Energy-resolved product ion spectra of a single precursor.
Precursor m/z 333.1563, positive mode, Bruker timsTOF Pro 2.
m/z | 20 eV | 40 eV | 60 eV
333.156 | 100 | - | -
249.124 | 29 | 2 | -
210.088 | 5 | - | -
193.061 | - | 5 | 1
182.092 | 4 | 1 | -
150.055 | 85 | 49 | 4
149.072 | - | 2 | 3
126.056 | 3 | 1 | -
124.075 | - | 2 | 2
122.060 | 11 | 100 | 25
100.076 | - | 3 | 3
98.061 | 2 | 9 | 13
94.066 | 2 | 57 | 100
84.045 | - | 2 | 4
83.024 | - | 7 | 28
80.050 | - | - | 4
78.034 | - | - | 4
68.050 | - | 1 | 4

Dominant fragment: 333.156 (C16H21N4O4+) at low energy, 94.066 (C6H8N+) at high energy.
Ion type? [M+H]+
MS2 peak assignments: 249.124 C13H17N2O3+; 150.055 C8H8NO2+; 122.060 C7H8NO+; 98.061 C5H8NO+; 94.066 C6H8N+; 83.024 C3H3N2O+
Provide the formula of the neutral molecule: C16H20N4O4
Molecular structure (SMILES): C1CC1c1nc(C)c(C(=O)N2CCOC(C)C2c2nc(C)no2)o1
